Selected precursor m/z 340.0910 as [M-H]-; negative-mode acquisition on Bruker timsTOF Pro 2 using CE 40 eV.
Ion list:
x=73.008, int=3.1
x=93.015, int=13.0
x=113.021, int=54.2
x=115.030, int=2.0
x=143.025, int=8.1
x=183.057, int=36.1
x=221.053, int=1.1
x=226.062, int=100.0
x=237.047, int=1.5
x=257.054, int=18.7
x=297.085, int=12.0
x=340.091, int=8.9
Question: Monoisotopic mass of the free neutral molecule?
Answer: 341.0976
Question: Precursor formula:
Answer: C18H12F2N3O2-
Question: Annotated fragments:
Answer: 226.062 C12H8N3O2-; 183.057 C11H7N2O-; 113.021 C6H3F2-; 93.015 C6H2F-; 73.008 C6H-
Question: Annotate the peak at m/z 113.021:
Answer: C6H3F2-
Question: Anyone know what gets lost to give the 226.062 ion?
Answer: C6H4F2
Question: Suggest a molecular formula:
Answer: C18H13F2N3O2
Question: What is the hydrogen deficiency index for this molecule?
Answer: 13
Question: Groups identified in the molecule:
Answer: amide; benzene ring; pyrimidine; aryl fluoride
Question: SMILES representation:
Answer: Cc1cc(=O)[nH]c(-c2cccc(NC(=O)c3ccc(F)c(F)c3)c2)n1
